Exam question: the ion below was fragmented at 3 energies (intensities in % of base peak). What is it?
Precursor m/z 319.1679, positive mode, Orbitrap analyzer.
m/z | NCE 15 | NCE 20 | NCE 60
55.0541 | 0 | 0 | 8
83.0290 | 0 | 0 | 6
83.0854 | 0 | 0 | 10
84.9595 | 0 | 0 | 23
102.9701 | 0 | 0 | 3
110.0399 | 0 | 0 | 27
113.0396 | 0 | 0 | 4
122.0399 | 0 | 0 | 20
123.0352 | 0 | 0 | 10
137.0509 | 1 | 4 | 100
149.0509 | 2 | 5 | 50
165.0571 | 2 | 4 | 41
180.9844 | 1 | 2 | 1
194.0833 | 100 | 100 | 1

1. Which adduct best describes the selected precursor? [M+H]+
2. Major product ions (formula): 194.0833 C8H9FN5+; 165.0571 C7H6FN4+; 83.0854 C6H11+
3. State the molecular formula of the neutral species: C15H19FN6O
4. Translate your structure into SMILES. O=C(NCc1nnnn1-c1ccc(F)cc1)NC1CCCCC1
